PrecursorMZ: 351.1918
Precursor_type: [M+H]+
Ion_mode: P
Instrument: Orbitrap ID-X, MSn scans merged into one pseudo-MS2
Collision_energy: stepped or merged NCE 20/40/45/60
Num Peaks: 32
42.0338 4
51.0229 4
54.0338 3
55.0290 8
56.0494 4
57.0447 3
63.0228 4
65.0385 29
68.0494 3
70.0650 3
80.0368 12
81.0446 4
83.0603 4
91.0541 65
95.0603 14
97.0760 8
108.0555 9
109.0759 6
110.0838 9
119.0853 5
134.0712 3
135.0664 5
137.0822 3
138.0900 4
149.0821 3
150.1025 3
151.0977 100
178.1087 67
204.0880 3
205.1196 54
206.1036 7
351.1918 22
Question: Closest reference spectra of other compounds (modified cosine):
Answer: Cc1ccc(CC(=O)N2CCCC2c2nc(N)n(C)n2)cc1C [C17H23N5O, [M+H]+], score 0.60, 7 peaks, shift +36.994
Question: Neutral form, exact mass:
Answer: 350.1855
Question: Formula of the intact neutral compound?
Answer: C19H22N6O
Question: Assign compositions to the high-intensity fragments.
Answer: 205.1196 C9H13N6+, 119.0853 C9H11+, 108.0555 C5H6N3+, 91.0541 C7H7+, 81.0446 C4H5N2+, 80.0368 C4H4N2+, 56.0494 C3H6N+, 42.0338 C2H4N+
Question: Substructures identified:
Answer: amide; benzene ring; pyrazole; pyrimidine
Question: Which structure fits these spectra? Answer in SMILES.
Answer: CCC(C(=O)Nc1cnn(-c2ncc(N(C)C)cn2)c1)c1ccccc1
Question: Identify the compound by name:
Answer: N-{1-[5-(dimethylamino)pyrimidin-2-yl]-1H-pyrazol-4-yl}-2-phenylbutanamide
